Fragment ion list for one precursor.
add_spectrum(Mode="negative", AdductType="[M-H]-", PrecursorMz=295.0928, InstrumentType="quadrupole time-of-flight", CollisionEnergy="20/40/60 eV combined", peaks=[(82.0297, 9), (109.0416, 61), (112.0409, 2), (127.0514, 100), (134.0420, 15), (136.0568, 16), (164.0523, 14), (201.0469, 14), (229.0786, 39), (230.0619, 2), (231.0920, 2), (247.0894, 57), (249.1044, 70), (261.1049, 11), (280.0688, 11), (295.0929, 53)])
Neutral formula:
C14H17FN2O2S
Putative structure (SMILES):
CSCc1cc(F)ccc1CNC(=O)C1CCC(=O)N1
